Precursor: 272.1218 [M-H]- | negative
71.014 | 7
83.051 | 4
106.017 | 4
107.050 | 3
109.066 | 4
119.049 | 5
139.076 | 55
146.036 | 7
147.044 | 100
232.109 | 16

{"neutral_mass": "273.1289", "candidate_formulas": "C12H17F2N3O2 (+0.7 ppm), C15H19N3S (-3.3 ppm), C11H22ClF2NO2 (-6.0 ppm), C7H20FN5O3S (+7.3 ppm); 15 CHNOPSFCl formulas within 10 ppm", "formula": "C12H17F2N3O2", "fragments": "232.109 C12H14N3O2-, 146.036 C7H4N3O-, 109.066 C7H9O-, 106.017 C5H2N2O-, 83.051 C5H7O-", "groups": "amide, pyrazole", "smiles": "Cc1[nH]nc(C(F)F)c1NC(=O)CC1CCOCC1", "instrument": "Bruker timsTOF Pro 2", "collision_energy": "40 eV", "ccs": "159.9"}
